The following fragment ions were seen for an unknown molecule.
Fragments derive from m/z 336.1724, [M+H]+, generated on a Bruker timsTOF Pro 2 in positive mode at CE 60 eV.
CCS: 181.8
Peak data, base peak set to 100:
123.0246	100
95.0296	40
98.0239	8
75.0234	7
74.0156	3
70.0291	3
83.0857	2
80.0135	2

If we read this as [M+H]+, the neutral should be 336.1724 - 1.0073 = 335.1651 Da.
Within 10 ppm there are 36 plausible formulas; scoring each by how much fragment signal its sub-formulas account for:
C10H22FN9OS -0.2 ppm, 100%
C17H22FN3O3 +1.8 ppm, 100%
C10H19F2N9O2 +6.4 ppm, 100%
C12H20F3N7O -9.0 ppm, 100%
C13H18FN9O +9.8 ppm, 100%
Fragments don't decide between C17H22FN3O3 and C10H19F2N9O2 here. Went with C17H22FN3O3 (+1.8 ppm, RDBE 8).
Interpreting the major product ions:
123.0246 C7H4FO+, loss of C10H19N3O2
98.0239 C4H4NO2+, loss of C13H19FN2O
95.0296 C6H4F+, loss of C11H19N3O3
75.0234 C6H3+, loss of C11H20FN3O3
Substructures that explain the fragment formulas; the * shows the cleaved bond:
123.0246 *C(=O)c1ccccc1F
98.0239 *C(=O)C(*)CC(N)=O
95.0296 *c1ccccc1F
75.0234 *c1ccccc1*
These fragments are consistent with N-cyclohexyl-2-[(2-fluorophenyl)formamido]butanediamide, C17H22FN3O3 (NC(=O)CC(NC(=O)c1ccccc1F)C(=O)NC1CCCCC1).
